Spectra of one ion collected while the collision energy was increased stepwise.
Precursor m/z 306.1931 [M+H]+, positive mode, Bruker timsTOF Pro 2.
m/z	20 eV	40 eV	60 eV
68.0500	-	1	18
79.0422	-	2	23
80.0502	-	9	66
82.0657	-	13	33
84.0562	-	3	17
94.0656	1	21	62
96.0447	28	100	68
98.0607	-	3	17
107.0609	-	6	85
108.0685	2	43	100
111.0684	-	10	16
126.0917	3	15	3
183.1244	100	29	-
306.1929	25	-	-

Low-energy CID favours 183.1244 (C8H15N4O+), whereas high-energy CID favours 108.0685 (C6H8N2+).
fragments: 183.1244 C8H15N4O+; 126.0917 C7H12NO+; 108.0685 C6H8N2+; 107.0609 C6H7N2+; 98.0607 C5H8NO+; 96.0447 C5H6NO+; 94.0656 C6H8N+; 84.0562 C3H6N3+
formula: C15H23N5O2
smiles: CCc1noc(C)c1CN1CC(OC)C(c2cn(C)nn2)C1
